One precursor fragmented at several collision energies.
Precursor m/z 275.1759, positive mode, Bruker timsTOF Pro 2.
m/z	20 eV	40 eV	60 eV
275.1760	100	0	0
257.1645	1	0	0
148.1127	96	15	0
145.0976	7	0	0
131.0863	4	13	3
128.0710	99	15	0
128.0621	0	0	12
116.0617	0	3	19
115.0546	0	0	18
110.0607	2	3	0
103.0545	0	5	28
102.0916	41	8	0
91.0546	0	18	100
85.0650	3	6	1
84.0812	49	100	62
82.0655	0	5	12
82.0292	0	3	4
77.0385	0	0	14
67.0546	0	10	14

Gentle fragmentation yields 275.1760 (C16H23N2O2+) as the main ion, while stronger fragmentation makes 91.0546 (C7H7+) the main ion.
Question: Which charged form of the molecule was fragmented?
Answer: [M+H]+
Question: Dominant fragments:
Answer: 148.1127 C10H14N+; 131.0863 C10H11+; 128.0710 C6H10NO2+; 128.0621 C10H8+; 116.0617 C9H8+; 115.0546 C9H7+; 103.0545 C8H7+; 102.0916 C5H12NO+
Question: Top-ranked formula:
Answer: C16H22N2O2
Question: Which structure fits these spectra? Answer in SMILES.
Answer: C1CCN(C(=O)NCC2(c3ccccc3)CC2)CC1O
